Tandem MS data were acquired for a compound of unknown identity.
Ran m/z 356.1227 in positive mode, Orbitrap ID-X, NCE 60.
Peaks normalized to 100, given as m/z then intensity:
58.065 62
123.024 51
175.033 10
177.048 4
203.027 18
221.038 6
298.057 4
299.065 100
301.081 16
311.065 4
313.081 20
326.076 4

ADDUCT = [M+H]+
FORMULA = C19H18FN3OS
GROUPS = ketone; tertiary amine; aniline nitrogen; benzene ring; pyridine; thiophene; aryl fluoride
SMILES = O=C(c1ccc(F)cc1)c1sc2nc3c(cc2c1N)CN(CC)CC3
NAME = (3-amino-6-ethyl-5,6,7,8-tetrahydrothieno[2,3-b][1,6]naphthyridin-2-yl)(4-fluorophenyl)methanone
